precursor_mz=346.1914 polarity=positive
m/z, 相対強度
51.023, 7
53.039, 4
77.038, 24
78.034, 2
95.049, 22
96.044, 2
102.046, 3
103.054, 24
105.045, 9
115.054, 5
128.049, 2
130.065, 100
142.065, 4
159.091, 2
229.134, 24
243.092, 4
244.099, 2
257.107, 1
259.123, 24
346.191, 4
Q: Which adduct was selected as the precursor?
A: [M+H]+
Q: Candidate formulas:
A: C22H23N3O (0.0 ppm), C19H24FN3O2 (-3.3 ppm), C9H28ClN9OS (+4.4 ppm); 18 CHNOPSFCl formulas within 5 ppm
Q: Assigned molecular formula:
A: C22H23N3O
Q: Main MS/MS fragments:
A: 259.123 C18H15N2+, 229.134 C14H17N2O+, 130.065 C9H8N+, 95.049 C6H7O+, 77.038 C6H5+
Q: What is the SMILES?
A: CCCC(=O)N(Cc1cccc2[nH]ccc12)Cc1cccc2[nH]ccc12
Q: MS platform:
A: Orbitrap ID-X, MSn scans merged into one pseudo-MS2
Q: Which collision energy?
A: NCE 15/20/40/60 merged
